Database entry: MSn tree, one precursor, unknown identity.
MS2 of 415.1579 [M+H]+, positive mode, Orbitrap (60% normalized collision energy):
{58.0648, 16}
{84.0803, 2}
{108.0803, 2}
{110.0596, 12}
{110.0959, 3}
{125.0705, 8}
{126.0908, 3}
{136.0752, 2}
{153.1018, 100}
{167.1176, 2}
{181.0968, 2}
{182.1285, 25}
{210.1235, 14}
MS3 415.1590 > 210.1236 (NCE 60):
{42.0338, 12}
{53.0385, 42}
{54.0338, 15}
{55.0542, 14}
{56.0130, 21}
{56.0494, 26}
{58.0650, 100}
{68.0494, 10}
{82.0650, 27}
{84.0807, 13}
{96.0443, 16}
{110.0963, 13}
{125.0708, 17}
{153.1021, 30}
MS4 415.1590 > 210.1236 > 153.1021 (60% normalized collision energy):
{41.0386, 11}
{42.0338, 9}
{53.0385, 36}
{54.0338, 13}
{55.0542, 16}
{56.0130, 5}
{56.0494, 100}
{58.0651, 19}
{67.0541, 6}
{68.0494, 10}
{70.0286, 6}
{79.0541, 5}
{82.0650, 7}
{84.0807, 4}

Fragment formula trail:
C18H22F3N4O4+ -(C8H6F3NO2)-> C10H16N3O2+ -(C2H3NO)-> C8H13N2O+
1. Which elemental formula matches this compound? C18H21F3N4O4
2. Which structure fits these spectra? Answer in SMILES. CCN1CCC2(CC1)NC(=O)N(CC(=O)Nc1ccc(OC(F)(F)F)cc1)C2=O
